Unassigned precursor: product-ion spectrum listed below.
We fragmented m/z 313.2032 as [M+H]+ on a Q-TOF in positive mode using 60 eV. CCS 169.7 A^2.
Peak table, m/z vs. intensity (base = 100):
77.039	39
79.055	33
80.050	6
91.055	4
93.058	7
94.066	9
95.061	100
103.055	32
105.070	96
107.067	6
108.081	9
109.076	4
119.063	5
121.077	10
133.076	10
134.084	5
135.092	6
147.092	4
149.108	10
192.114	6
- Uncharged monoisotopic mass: 312.1950
- Which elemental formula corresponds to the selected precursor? C18H25N4O+
- Can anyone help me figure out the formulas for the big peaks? 105.070 C8H9+; 95.061 C5H7N2+; 77.039 C6H5+
- Fragment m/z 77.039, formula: C6H5+
- Loss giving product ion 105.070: C10H16N4O
- Key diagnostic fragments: 77.039 = phenyl
- Empirical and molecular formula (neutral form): C18H24N4O
- From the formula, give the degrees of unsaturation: 9
- Detected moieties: urea, benzene ring, pyrrolidine, pyrazole
- Compound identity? 3-[(1-methyl-1H-pyrazol-4-yl)methyl]-N-(1-phenylethyl)pyrrolidine-1-carboxamide
- Which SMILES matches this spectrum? CC(NC(=O)N1CCC(Cc2cnn(C)c2)C1)c1ccccc1
